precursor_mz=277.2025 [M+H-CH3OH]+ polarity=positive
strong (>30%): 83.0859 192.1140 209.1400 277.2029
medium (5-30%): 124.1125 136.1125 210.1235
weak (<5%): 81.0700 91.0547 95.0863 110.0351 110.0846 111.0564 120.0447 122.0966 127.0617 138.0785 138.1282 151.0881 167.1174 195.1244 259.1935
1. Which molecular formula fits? C16H28N4O2
2. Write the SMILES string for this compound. CCC(C)(CNC(=O)c1nnn(CC2CCCC2)c1C)OC
3. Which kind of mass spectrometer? Bruker timsTOF Pro 2
4. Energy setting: 20/40/60 eV combined
5. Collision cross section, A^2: 182.0
